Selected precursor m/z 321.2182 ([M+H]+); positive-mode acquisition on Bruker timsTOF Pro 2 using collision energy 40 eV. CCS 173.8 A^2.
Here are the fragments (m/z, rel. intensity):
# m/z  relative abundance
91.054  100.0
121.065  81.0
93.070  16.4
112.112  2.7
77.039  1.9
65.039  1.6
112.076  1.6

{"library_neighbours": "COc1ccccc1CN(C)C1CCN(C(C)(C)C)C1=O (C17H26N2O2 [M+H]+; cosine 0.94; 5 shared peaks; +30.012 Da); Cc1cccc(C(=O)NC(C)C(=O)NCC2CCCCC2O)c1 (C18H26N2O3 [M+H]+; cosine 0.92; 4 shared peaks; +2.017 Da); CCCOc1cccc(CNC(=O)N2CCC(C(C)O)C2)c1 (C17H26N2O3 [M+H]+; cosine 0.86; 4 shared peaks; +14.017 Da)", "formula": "C18H28N2O3", "precursor_ion": "C18H29N2O3+", "fragments": "121.065 C8H9O+, 93.070 C7H9+, 91.054 C7H7+", "smiles": "COc1ccccc1CN(CCO)C1CCCN(C(C)C)C1=O"}
